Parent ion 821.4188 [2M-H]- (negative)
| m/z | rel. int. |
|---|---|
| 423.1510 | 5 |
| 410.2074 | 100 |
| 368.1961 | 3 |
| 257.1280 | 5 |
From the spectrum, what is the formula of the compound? C21H28F3N3O2
Which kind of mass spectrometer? Bruker timsTOF Pro 2
Which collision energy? 20/40/60 eV combined
Collision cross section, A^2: 284.6
